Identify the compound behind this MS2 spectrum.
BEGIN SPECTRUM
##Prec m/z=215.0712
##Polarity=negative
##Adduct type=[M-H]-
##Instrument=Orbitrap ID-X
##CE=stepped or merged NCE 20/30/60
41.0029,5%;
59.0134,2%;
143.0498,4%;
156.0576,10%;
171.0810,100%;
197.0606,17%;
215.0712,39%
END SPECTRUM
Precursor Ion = C13H11O3-
Fragments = 197.0606 C13H9O2-; 171.0810 C12H11O-; 156.0576 C11H8O-; 143.0498 C10H7O-; 41.0029 C2HO-
Formula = C13H12O3
Rdbe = 8
Smiles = O=C(O)CCc1ccc2ccccc2c1O
